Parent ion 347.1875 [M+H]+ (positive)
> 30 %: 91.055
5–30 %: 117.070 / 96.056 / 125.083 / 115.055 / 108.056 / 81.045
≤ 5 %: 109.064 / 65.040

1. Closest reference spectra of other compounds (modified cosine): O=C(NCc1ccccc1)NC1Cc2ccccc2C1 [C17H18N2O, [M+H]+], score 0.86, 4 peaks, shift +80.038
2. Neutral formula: C21H22N4O
3. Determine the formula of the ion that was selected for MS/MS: C21H23N4O+
4. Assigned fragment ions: 125.083 C5H9N4+; 117.070 C9H9+; 115.055 C9H7+; 96.056 C4H6N3+; 91.055 C7H7+
5. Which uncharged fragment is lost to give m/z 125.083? C16H14O
6. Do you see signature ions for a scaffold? 91.055 = benzyl/tropylium
7. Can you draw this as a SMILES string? Nc1ccnc(CNC(=O)C(Cc2ccccc2)Cc2ccccc2)n1
8. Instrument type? Bruker timsTOF Pro 2
9. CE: 60 eV
10. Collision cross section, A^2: 183.3
